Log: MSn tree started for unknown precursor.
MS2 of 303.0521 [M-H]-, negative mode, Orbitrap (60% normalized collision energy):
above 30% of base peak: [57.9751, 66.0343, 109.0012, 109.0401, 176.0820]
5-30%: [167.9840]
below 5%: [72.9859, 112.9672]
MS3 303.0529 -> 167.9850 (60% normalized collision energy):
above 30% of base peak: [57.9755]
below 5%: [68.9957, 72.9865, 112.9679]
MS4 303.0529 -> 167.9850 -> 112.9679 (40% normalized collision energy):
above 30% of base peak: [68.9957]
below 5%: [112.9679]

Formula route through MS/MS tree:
C11H10F3N4OS- -(C8H9NO)-> C3HF3N3S- -(CHN3)-> C2F3S-
{"formula": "C11H11F3N4OS", "smiles": "O=C(CCCn1cccc1)Nc1nnc(C(F)(F)F)s1"}
